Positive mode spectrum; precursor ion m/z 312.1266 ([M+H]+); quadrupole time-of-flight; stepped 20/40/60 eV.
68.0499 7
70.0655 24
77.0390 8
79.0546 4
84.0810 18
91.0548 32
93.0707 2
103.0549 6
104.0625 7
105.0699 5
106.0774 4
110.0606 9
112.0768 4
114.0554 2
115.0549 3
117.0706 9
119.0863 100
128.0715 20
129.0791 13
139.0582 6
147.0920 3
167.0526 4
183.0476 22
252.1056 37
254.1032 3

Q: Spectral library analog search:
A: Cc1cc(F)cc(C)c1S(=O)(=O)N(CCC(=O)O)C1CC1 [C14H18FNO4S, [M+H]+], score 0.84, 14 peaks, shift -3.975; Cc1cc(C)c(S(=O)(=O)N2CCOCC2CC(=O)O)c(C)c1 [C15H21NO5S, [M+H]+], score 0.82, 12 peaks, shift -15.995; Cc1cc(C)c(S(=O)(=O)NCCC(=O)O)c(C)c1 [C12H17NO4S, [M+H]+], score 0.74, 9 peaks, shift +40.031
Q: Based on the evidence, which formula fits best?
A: C15H21NO4S
Q: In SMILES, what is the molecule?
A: Cc1cc(C)c(S(=O)(=O)N(CCC(=O)O)C2CC2)c(C)c1
